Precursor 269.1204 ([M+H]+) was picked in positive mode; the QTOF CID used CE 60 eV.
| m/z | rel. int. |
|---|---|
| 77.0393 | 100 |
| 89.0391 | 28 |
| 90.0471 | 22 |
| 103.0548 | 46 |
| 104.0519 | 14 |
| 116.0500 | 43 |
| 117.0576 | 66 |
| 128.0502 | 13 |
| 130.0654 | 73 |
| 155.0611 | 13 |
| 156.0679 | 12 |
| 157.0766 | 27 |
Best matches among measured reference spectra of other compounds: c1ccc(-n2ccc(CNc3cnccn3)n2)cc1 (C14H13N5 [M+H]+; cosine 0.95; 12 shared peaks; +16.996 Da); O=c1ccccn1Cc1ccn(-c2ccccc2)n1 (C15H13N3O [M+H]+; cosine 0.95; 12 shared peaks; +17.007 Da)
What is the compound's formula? C15H13FN4
Annotated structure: Fc1cnccc1NCc1ccn(-c2ccccc2)n1
